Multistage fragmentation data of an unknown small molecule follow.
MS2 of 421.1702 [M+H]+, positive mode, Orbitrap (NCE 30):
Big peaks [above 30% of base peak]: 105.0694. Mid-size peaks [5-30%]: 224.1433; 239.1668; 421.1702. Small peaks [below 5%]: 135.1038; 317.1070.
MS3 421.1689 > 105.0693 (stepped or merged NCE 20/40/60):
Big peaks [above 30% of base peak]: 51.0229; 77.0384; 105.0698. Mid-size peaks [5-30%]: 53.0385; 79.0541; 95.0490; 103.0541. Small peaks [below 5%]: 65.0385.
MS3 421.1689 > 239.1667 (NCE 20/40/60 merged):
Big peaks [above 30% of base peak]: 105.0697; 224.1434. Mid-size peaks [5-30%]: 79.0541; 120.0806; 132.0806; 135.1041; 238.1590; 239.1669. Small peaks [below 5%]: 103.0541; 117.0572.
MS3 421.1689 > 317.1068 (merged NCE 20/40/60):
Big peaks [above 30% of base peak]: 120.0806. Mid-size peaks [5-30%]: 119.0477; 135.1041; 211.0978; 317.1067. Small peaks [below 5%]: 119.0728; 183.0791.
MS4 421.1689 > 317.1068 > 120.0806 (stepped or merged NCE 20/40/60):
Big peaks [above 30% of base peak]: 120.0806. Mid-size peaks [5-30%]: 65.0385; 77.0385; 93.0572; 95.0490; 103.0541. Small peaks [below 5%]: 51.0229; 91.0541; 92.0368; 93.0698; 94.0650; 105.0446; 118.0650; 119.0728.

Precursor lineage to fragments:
C23H25N4O2S+ -(C15H16N4O2S)-> C8H9+
C23H25N4O2S+ -(C6H4N3O2S)-> C17H21N+
C23H25N4O2S+ -(C8H8)-> C15H17N4O2S+ -(C7H7N3O2S)-> C8H10N+
FORMULA: C23H24N4O2S
SMILES: Cc1ccccc1CN(c1ccc(C(C)C)cc1)S(=O)(=O)c1cccn2cnnc12
